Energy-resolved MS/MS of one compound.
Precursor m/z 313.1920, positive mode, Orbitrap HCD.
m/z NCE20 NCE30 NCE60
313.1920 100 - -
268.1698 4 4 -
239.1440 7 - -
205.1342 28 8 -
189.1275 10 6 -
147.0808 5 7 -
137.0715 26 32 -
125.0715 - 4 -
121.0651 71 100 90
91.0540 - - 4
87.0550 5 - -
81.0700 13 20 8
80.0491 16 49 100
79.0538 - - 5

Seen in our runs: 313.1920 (C19H25N2O2+) tops the low-energy scan, 80.0491 (C5H6N+) tops the high-energy scan.
adduct: [M+H]+
fragments: 205.1342 C12H17N2O+, 137.0715 C7H9N2O+, 121.0651 C8H9O+, 81.0700 C6H9+, 80.0491 C5H6N+
formula: C19H24N2O2
smiles: COc1ccc(C2CCCCN(C(=O)Cn3cccc3)C2)cc1
